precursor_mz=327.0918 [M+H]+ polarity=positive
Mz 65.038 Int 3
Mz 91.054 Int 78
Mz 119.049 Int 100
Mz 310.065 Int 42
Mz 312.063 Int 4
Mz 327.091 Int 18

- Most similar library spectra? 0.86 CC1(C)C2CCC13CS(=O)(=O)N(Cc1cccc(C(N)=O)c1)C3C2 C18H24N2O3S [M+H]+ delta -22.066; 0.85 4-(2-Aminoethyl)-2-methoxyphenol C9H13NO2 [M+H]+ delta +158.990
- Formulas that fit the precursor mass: C11H17F2N2O5P (+0.6 ppm), C7H14F4N4O6 (-1.3 ppm), C10H13F3N4O5 (+2.2 ppm), C16H14N4O2S (+2.4 ppm); 84 CHNOPSFCl formulas within 10 ppm
- Formula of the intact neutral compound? C16H14N4O2S
- Which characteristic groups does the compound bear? amide; benzene ring; thiazole
- Tentative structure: Cc1ccccc1C(=O)Nc1nc(-c2c[nH]c(C(N)=O)c2)cs1
- MS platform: Bruker timsTOF Pro 2
- Collision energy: stepped 20/40/60 eV
- Collision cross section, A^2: 182.1
